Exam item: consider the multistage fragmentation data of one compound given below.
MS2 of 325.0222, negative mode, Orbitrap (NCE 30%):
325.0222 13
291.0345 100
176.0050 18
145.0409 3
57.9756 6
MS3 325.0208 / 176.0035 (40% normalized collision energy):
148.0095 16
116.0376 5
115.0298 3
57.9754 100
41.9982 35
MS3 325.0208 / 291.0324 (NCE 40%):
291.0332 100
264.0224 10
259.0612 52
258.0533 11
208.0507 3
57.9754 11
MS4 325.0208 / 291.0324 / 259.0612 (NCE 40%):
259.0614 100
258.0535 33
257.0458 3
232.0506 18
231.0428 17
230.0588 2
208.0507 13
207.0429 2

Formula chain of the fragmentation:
C15H9N4OS2-, minus H2S gives C15H7N4OS-, minus S gives C15H7N4O-
Which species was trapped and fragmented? [M-H]-. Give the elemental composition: C15H10N4OS2. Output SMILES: O=c1nc(SCc2cccc3nsnc23)[nH]c2ccccc12.
